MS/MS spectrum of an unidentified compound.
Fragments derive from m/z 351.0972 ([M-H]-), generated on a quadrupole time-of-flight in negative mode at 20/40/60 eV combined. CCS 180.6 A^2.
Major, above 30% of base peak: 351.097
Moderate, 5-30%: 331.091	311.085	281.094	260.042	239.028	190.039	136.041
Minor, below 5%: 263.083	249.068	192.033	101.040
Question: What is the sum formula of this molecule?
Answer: C17H15F3N2O3
Question: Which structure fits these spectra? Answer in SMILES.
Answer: N(C(=O)c1ccnc(C(=O)OC)c1)C(Cc1ccccc1)C(F)(F)F
Question: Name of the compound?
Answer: methyl 4-[(1,1,1-trifluoro-3-phenylpropan-2-yl)carbamoyl]pyridine-2-carboxylate
